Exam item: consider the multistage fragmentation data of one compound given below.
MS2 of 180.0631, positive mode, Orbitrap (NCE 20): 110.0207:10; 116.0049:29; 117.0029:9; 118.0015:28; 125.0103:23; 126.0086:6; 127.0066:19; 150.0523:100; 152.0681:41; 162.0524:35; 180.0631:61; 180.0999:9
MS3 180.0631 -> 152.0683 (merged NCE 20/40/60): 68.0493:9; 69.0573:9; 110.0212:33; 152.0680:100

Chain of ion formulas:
C7H9F3NO+ -(CO)-> C6H9F3N+
1. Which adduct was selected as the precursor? [M+H-H2O]+
2. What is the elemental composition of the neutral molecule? C7H10F3NO2
3. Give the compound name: 1-(2,2,2-trifluoroethyl)pyrrolidine-3-carboxylic acid
4. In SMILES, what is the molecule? O=C(O)C1CCN(CC(F)(F)F)C1
